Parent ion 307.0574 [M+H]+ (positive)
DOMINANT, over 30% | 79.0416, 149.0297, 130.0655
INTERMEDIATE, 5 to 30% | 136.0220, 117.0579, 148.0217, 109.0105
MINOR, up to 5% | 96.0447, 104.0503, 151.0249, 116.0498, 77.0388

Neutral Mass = 306.0497
Candidate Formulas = C14H14N2O2S2 (+1.5 ppm), C11H7FN6O4 (-3.8 ppm), C8H17Cl2FN4OS (+5.6 ppm), C6H17Cl2N6O2P (-8.6 ppm); 80 CHNOPSFCl formulas within 10 ppm
Formula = C14H14N2O2S2
Precursor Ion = C14H15N2O2S2+
Fragments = 149.0297 C8H7NS+, 148.0217 C8H6NS+, 136.0220 C7H6NS+, 130.0655 C9H8N+, 109.0105 C6H5S+, 79.0416 C5H5N+
Smiles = c1ccc2c(c1)SC(C)CN2S(=O)(=O)c1cccnc1
Name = 2-methyl-4-(pyridine-3-sulfonyl)-3,4-dihydro-2H-1,4-benzothiazine
Instrument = Bruker timsTOF Pro 2
Collision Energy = 60 eV
Ccs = 164.1
